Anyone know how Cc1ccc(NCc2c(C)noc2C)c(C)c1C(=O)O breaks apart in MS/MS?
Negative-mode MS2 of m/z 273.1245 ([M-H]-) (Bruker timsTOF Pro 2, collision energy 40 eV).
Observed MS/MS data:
tall | 120.0814 [C8H10N-], 119.0735
medium | 172.0771, 125.0716 [C6H9N2O-], 118.0656 [C8H8N-], 171.0926
short | 84.0456 [C4H6NO-], 82.0301 [C4H4NO-], 130.0661 [C9H8N-], 98.0605 [C5H8NO-], 117.0578
CCS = 171.2
